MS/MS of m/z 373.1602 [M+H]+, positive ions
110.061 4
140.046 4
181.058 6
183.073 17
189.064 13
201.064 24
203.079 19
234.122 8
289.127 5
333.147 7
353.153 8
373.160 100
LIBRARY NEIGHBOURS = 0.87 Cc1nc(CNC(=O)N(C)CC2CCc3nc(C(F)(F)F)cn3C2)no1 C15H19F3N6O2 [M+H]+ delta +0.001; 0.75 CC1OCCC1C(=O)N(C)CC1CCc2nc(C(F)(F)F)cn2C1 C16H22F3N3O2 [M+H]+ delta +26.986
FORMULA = C15H19F3N6O2
PRECURSOR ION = C15H20F3N6O2+
NEUTRAL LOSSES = FH (hydrogen fluoride) to 353.153
SMILES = Cc1noc(CNC(=O)N(C)CC2CCc3nc(C(F)(F)F)cn3C2)n1
INSTRUMENT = Bruker timsTOF Pro 2
COLLISION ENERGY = stepped 20/40/60 eV
CCS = 171.4
